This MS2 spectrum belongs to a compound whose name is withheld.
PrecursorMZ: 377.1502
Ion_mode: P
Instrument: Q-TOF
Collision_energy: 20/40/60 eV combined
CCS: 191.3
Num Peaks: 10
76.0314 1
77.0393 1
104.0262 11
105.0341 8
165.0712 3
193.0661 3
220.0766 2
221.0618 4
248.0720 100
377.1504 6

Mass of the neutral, [M+H]+ basis: 377.1502 - 1.0073 = 376.1429 Da
Against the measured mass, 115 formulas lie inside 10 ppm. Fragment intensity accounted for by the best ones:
C15H20N8O2S -0.2 ppm, 100%
C14H22ClFN6O3 +0.9 ppm, 95%
C13H22FN6O4P +1.3 ppm, 100%
C22H20N2O4 +1.6 ppm, 100%
C12H18F2N8O4 +2.7 ppm, 100%
Equal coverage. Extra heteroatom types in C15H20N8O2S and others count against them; C22H20N2O4 stands (+1.6 ppm, RDBE 14).
Diagnostic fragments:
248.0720 C16H10NO2+, loss of C6H11NO2
105.0341 C7H5O+, loss of C15H16N2O3; benzoyl
104.0262 C7H4O+, loss of C15H17N2O3
Candidate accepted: O=C(O)C1CCN(C(=O)c2ccccc2-c2ncc(-c3ccccc3)o2)CC1, C22H20N2O4.
